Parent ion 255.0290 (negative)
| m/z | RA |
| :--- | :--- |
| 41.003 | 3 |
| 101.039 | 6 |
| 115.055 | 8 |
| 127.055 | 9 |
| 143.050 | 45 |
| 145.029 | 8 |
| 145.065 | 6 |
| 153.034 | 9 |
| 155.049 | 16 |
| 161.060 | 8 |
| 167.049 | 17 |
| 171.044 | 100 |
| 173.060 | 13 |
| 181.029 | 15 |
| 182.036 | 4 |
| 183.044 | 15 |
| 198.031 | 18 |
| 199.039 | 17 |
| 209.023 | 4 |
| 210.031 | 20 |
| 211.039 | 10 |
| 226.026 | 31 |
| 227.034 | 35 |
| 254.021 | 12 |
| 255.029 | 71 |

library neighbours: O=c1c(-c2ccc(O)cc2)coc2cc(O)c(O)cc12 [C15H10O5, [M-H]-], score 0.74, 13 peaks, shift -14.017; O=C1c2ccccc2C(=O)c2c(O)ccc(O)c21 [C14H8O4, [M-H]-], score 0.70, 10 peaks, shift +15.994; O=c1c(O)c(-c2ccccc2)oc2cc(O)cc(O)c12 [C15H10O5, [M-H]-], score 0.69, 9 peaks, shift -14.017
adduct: [M-H]-
formula: C14H8O5
fragments: 227.034 C13H7O4-; 226.026 C13H6O4-; 210.031 C13H6O3-; 198.031 C12H6O3-; 167.049 C12H7O-
neutral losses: CO (carbon monoxide) to 227.034
np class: Polyketides > Polycyclic aromatic polyketides > Anthraquinones and anthrones
smiles: c1cccc2c1C(=O)c1cc(O)c(O)c(O)c1C2=O
name: Anthragallol
main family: Rubiaceae
instrument: Orbitrap ID-X
collision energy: 60% (normalized)
